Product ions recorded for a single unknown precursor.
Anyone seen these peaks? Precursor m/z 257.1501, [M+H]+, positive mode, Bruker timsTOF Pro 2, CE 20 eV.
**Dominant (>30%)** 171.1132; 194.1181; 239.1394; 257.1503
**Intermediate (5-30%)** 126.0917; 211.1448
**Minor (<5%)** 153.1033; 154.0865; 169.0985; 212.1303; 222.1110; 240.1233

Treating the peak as [M+H]+ leaves a neutral of 257.1501 - 1.0073 = 256.1428 Da.
Mass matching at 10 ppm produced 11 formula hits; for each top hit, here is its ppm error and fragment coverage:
C12H20N2O4 +2.0 ppm, 98%
C9H21FN2O5 -2.4 ppm, 3%
C10H22F2N2OS +2.9 ppm, 29%
C7H21ClN6O2 +5.4 ppm, 29%
C10H17FN6O -7.7 ppm, 8%
C7H21ClN6O2 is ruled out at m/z 153.1033, a fragment that C12H20N2O4 explains as C8H13N2O+.
Scoring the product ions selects C12H20N2O4 (mass error +2.0 ppm, RDBE 4).
Candidate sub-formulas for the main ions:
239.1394 C12H19N2O3+, loss of water (H2O)
211.1448 C11H19N2O2+, loss of CH2O2
194.1181 C11H16NO2+, loss of CH5NO2
171.1132 C8H15N2O2+, loss of C4H6O2
154.0865 C8H12NO2+, loss of C4H9NO2
153.1033 C8H13N2O+, loss of C4H8O3
126.0917 C7H12NO+, loss of C5H9NO3
Correct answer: CC(C)(O)C(=O)N1CC2COCCC2(C(N)=O)C1 with formula C12H20N2O4
Be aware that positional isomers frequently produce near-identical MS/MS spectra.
